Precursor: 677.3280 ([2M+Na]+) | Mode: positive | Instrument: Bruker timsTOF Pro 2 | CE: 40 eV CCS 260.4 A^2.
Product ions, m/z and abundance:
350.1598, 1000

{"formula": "C17H21N5O2"}
